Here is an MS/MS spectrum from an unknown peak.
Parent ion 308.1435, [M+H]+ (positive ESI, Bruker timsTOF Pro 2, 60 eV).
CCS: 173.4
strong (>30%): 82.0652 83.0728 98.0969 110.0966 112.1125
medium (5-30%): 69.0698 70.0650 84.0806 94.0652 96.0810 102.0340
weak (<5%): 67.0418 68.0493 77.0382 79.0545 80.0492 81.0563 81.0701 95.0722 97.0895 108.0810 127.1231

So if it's [M+H]+, the molecule itself is 308.1435 - 1.0073 = 307.1362 Da.
There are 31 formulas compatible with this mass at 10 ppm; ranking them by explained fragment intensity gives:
C23H17N +0.4 ppm, 100%
C13H15F2N7 +1.7 ppm, 100%
C15H21N3O2S +2.5 ppm, 100%
C12H17N7O3 -10.0 ppm, 100%
Both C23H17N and C15H21N3O2S rationalize the MS/MS pattern to the same extent, and the correct formula is C15H21N3O2S (+2.5 ppm, RDBE 7).
Which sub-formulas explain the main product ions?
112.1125 C7H14N+, loss of C8H8N2O2S
110.0966 C7H12N+, loss of C8H10N2O2S
98.0969 C6H12N+, loss of C9H10N2O2S
96.0810 C6H10N+, loss of C9H12N2O2S
84.0806 C5H10N+, loss of C10H12N2O2S; tetrahydropyridinium (piperidine type)
83.0728 C5H9N+, loss of C10H13N2O2S
82.0652 C5H8N+, loss of C10H14N2O2S
70.0650 C4H8N+, loss of C11H14N2O2S
69.0698 C5H9+, loss of C10H13N3O2S
Substructure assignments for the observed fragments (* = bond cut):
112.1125 *CC1CCN(C)CC1
110.0966 *CC1CCN(C)CC1
98.0969 *C1CCN(C)CC1
96.0810 *C1CCN(C)CC1
Compound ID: 3-cyano-N-methyl-N-[(1-methylpiperidin-4-yl)methyl]benzene-1-sulfonamide; molecular formula C15H21N3O2S; SMILES C(#N)c1cccc(S(=O)(=O)N(C)CC2CCN(C)CC2)c1
